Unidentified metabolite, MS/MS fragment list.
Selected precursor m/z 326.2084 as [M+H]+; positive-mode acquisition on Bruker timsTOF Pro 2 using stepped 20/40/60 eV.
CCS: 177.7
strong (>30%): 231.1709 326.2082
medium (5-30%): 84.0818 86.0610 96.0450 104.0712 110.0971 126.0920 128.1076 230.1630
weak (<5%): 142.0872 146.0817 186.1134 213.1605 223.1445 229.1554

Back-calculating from [M+H]+, 326.2084 - 1.0073 yields a neutral mass of 325.2011 Da.
Q: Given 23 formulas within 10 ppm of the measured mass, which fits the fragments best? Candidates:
C16H27N3O4 +3.0 ppm, 88%
C10H28N7O3P +6.1 ppm, 81%
C9H24FN9O3 +7.7 ppm, 80%
C11H25F2N7O2 -8.2 ppm, 77%
C12H29FN5O2P -9.7 ppm, 75%
Best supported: C16H27N3O4, mass error +3.0 ppm, RDBE 5.
The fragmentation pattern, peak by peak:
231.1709 C11H23N2O3+, loss of C5H5NO
128.1076 C7H14NO+, loss of C9H14N2O3
110.0971 C7H12N+, loss of C9H16N2O4
104.0712 C4H10NO2+, loss of C12H18N2O2
96.0450 C5H6NO+, loss of C11H22N2O3
86.0610 C4H8NO+, loss of C12H20N2O3
84.0818 C5H10N+, loss of C11H18N2O4
Substructure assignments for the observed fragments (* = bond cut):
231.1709 *N1CC(COCC(=O)N(C)C)OC(C)(C)C1
104.0712 *OCC(=O)N(C)C
96.0450 *Cc1cnoc1C
86.0610 *CC(=O)N(C)C
Result: 2-({6,6-dimethyl-4-[(5-methyl-1,2-oxazol-4-yl)methyl]morpholin-2-yl}methoxy)-N,N-dimethylacetamide | C16H27N3O4 | Cc1oncc1CN1CC(COCC(=O)N(C)C)OC(C)(C)C1
